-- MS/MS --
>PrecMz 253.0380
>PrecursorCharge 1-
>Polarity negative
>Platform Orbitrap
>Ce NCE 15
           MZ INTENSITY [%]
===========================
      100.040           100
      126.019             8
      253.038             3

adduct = [M-H]-
formula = C11H11ClN2O3
smiles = O=C(Nc1ccc(Cl)cc1)NC1(C(=O)O)CC1
